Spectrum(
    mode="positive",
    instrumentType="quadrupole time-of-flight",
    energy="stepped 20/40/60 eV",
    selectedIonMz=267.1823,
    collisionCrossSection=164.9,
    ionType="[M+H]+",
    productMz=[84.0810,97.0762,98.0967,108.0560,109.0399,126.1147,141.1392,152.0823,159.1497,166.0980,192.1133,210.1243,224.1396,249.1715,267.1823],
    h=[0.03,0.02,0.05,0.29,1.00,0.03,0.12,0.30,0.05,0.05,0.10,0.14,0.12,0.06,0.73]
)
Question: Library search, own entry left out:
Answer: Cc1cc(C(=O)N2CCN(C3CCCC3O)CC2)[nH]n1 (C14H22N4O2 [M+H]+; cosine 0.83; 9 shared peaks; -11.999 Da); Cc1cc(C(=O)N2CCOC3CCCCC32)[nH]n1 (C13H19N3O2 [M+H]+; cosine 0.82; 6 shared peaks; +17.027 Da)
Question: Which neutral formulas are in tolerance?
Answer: C10H23FN4O3 (-1.5 ppm), C13H22N4O2 (+2.8 ppm), C12H27ClN2O2 (-4.1 ppm), C8H23ClN8 (+6.0 ppm), C10H26N4O2S (-9.9 ppm); 7 CHNOPSFCl formulas within 10 ppm
Question: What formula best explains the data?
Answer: C13H22N4O2
Question: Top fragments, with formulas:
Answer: 210.1243 C10H16N3O2+, 152.0823 C7H10N3O+, 141.1392 C8H17N2+, 109.0399 C5H5N2O+, 108.0560 C5H6N3+
Question: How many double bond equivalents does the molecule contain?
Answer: 5
Question: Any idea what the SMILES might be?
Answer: C(C(C)O)N1CCN(C(=O)c2cc(C)n[nH]2)C(C)C1
